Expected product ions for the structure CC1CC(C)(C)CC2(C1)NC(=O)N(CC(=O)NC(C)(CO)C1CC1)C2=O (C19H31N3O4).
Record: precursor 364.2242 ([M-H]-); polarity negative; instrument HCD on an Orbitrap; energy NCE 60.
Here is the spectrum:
strong (>30%): 41.998
medium (5-30%): 169.098 171.113 178.123 206.118 209.129 223.145
weak (<5%): 84.009
